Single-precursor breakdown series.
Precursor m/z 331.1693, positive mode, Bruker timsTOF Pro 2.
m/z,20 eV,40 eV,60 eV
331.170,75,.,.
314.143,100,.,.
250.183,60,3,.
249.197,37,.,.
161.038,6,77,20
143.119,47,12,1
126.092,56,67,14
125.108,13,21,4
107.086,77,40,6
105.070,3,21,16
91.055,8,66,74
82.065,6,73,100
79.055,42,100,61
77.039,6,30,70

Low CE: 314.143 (C15H24NO4S+) most intense. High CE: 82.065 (C5H8N+) most intense.
What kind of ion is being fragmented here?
[M+H]+
Which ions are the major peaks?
314.143 C15H24NO4S+; 143.119 C7H15N2O+; 126.092 C7H12NO+; 125.108 C7H13N2+; 107.086 C8H11+; 105.070 C8H9+; 91.055 C7H7+; 82.065 C5H8N+
So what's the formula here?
C15H26N2O4S
Resolved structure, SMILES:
NC(=O)CC1CCN(S(=O)(=O)CC2CCC(C3CC3)O2)CC1
